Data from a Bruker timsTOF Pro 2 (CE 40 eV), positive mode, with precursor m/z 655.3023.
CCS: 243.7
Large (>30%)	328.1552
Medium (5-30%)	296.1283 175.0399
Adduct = [2M+H]+
Neutral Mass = 327.1471
Formula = C19H21NO4
Precursor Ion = C38H43N2O8+
Fragments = 328.1552 C19H22NO4+, 296.1283 C18H18NO3+, 175.0399 C10H7O3+
Groups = amide, methoxy, benzene ring, pyrrolidine, furan
Smiles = COc1ccc2occ(C(=O)N3CC4CC5CC4C3C5OC)c2c1
